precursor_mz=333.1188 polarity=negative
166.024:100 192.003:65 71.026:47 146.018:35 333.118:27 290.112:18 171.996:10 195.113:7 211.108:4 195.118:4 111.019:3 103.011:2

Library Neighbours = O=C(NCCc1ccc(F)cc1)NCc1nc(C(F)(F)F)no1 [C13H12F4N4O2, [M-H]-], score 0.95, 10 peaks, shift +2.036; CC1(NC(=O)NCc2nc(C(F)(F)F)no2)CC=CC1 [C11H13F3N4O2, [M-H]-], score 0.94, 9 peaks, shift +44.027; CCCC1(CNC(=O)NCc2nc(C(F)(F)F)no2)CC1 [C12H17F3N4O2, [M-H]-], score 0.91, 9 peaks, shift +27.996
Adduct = [M-H]-
Candidate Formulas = C13H17F3N4O3 (+2.4 ppm), C11H19F5N4S (+3.0 ppm), C13H25F3O2S2 (+3.8 ppm), C11H14F4N8 (-5.0 ppm), C11H16F6N4O (+9.7 ppm); 66 CHNOPSFCl formulas within 10 ppm
Formula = C13H17F3N4O3
Fragments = 290.112 C12H15F3N3O2-; 192.003 C5HF3N3O2-; 166.024 C4H3F3N3O-; 146.018 C4H2F2N3O-; 71.026 C2H3N2O-
Neutral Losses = CHNO (isocyanic acid) to 290.112
Smiles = C1CC(NC(=O)NCc2nc(C(F)(F)F)no2)CCC12COC2
Name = 3-{2-oxaspiro[3.5]nonan-7-yl}-1-{[3-(trifluoromethyl)-1,2,4-oxadiazol-5-yl]methyl}urea
Instrument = Bruker timsTOF Pro 2
Collision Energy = 20 eV
Ccs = 169.7
